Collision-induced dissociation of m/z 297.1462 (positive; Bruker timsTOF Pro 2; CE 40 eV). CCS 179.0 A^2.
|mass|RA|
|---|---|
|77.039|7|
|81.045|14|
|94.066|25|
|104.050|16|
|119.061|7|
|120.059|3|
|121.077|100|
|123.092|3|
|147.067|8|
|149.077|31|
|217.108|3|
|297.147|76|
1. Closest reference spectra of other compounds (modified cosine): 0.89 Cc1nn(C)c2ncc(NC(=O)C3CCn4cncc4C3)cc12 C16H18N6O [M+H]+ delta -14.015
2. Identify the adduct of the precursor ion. [M+H]+
3. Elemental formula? C15H16N6O
4. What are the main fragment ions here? 147.067 C7H7N4+, 121.077 C7H9N2+, 104.050 C7H6N+, 94.066 C6H8N+, 81.045 C4H5N2+
5. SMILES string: Cc1[nH]nc2ncc(NC(=O)C3CCn4cncc4C3)cc12
